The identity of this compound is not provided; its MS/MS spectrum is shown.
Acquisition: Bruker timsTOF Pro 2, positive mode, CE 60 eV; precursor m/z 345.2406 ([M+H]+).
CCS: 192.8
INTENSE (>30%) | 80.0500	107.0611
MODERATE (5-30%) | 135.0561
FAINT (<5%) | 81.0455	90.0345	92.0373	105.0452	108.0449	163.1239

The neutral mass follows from [M+H]+ as 345.2406 - 1.0073 = 344.2333 Da.
Neutral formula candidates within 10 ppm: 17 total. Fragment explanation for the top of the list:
C15H29FN6O2 -0.8 ppm, 99%
C16H33N4O2P -2.3 ppm, 87%
C18H28N6O +2.5 ppm, 100%
C15H32N6OS -7.3 ppm, 87%
Taking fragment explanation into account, C18H28N6O ranks highest (+2.5 ppm; RDBE 8).
Annotated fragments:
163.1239 C10H15N2+, loss of C8H14N4O
135.0561 C7H7N2O+, loss of C11H22N4
107.0611 C6H7N2+, loss of C12H22N4O
So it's CC(C)Cn1ncc(C(=O)NCc2n[nH]c(C(C)(C)C)n2)c1C1CC1, which fits C18H28N6O.
